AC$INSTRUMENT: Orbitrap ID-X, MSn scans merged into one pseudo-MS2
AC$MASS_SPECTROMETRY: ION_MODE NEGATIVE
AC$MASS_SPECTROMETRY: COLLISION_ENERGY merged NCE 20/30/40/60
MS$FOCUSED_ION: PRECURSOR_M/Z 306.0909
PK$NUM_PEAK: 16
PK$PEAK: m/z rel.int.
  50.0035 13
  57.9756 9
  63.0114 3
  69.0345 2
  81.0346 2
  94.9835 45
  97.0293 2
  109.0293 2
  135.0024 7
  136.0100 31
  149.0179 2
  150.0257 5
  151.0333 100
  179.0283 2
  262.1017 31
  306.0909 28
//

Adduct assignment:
[M-H]-
Candidate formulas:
C11H21ClF3NOS (-0.9 ppm), C15H18NO4P (+2.7 ppm), C14H17N3O3S (-2.9 ppm), C9H20F2NO6P (-4.7 ppm), C11H19Cl2N5O (+4.9 ppm); 23 CHNOPSFCl formulas within 5 ppm
Neutral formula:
C14H17N3O3S
Annotate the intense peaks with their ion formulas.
262.1017 C13H16N3OS-, 151.0333 C7H7N2S-, 150.0257 C7H6N2S-, 136.0100 C6H4N2S-, 135.0024 C6H3N2S-, 50.0035 C3N-
Which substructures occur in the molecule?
carboxylic acid; amide; pyrrolidine; thiophene; pyrazole
Give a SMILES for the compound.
Cc1nn(C)c2sc(C(=O)N3CCC(CC(=O)O)C3)cc12
